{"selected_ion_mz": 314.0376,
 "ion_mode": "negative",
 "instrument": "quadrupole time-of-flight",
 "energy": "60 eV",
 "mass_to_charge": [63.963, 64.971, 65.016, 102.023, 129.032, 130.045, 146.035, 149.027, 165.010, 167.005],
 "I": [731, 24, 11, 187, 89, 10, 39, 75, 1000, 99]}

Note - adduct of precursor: [M-H]-
Suggest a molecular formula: C12H14ClN3O3S
Which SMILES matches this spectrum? COCC1(S(=O)(=O)Nc2ccc(Cl)c3cn[nH]c23)CC1
